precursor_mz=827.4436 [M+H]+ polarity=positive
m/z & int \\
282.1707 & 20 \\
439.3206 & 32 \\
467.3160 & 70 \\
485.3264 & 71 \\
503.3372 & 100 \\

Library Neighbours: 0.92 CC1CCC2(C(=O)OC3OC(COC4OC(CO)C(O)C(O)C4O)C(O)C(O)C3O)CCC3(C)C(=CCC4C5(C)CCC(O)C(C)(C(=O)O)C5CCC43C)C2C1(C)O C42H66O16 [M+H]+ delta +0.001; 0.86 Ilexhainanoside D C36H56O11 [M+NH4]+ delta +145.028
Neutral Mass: 826.4351
Formula: C42H66O16
Fragments: 503.3372 C30H47O6+, 485.3264 C30H45O5+, 467.3160 C30H43O4+
Smiles: OC1C2C3=CCC4C5(C)CCC(O)C(C)(C(=O)O)C5CCC4(C)C3(C)CCC2(C(=O)OC2OC(COC3OC(CO)C(O)C(O)C3O)C(O)C(O)C2O)CCC1(C)C
Instrument: Orbitrap ID-X
Collision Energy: NCE 15
